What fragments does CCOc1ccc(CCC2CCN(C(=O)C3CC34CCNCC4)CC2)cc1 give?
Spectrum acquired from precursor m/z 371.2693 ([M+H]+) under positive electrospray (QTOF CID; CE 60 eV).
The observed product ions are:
77.0391 (16) [C6H5+]
79.0548 (27) [C6H7+]
81.0703 (44) [C6H9+]
91.0547 (15) [C7H7+]
107.0495 (100) [C7H7O+]
109.0653 (24) [C7H9O+]
110.0969 (12) [C7H12N+]
133.0651 (22) [C9H9O+]
135.0807 (38) [C9H11O+]
147.0808 (16) [C10H11O+]
161.0962 (18) [C11H13O+]
234.1854 (40) [C15H24NO+]
CCS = 202.4
